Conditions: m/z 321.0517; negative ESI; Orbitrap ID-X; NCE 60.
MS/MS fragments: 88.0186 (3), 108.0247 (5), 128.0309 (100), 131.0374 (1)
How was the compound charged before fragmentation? [M-H]-. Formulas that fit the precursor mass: C15H12F2N2O2S (+0.7 ppm), C8H12F2N8S2 (-1.4 ppm), C12H16ClF5S (+2.6 ppm); 47 CHNOPSFCl formulas within 5 ppm. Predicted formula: C15H12F2N2O2S. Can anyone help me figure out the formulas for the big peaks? 88.0186 C6H2N-. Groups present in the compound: aniline nitrogen, benzene ring, aryl fluoride. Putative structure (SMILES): Fc1cc(F)cc(NC(=S)NCc2ccc3c(c2)OCO3)c1.
